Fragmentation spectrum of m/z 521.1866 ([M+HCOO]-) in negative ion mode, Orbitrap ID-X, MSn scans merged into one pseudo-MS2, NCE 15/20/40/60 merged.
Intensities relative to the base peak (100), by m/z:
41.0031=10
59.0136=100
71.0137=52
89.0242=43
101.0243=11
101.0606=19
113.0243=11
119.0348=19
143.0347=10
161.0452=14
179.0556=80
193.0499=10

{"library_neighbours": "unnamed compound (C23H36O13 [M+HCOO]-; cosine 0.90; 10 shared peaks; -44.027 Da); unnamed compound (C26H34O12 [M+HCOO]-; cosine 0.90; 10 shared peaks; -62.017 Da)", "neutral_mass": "476.1894", "candidate_formulas": "C21H32O12 (-2.1 ppm), C16H29N8O7P (-2.7 ppm), C23H26F6N2O2 (-3.0 ppm), C15H30F2N6O7S (+4.0 ppm); 136 CHNOPSFCl formulas within 5 ppm", "formula": "C21H32O12", "class": "Organooxygen compounds / Carbohydrates and carbohydrate conjugates", "np_class": "Terpenoids; Monoterpenoids; Iridoids monoterpenoids", "smiles": "CC(C)CC(=O)OC1OC=C(COC2OC(CO)C(O)C(O)C2O)C2C3OC3C(O)(CO)C12", "name": "Kanokoside A"}
